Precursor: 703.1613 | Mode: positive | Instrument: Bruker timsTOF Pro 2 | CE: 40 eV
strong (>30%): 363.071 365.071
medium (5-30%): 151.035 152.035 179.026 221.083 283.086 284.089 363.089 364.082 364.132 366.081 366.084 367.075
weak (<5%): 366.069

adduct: [2M+Na]+
neutral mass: 340.0858
formula: C15H18Cl2N4O
smiles: CC(C)(CNC(=O)CCc1nnc[nH]1)c1ccc(Cl)c(Cl)c1
